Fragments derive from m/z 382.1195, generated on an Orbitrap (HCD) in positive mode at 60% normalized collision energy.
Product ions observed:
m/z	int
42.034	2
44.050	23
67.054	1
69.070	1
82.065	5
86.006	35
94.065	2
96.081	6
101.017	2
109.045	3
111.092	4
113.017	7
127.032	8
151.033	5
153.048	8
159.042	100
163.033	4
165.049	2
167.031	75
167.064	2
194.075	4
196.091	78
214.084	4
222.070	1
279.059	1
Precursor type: [M+H]+
Formula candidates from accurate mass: C18H18F3N3OS (-0.1 ppm), C16H15N9OS (+0.5 ppm), C21H20NO4P (-2.0 ppm), C14H27Cl2F2NO2S (+3.8 ppm), C23H15F4N (-4.8 ppm); 70 CHNOPSFCl formulas within 5 ppm
Which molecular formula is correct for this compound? C18H18F3N3OS
Assigned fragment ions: 196.091 C9H14N3S+, 167.031 C9H5F2O+, 159.042 C8H6F3+
Proposed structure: O=C(Cc1ccc(C(F)(F)F)cc1)N1CC2CN(c3nccs3)CC2C1
